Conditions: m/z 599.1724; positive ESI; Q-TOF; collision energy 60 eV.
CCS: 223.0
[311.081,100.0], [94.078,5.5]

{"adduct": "[2M+Na]+", "formula": "C15H13FN2O3", "fragments": "311.081 C15H13FN2NaO3+"}
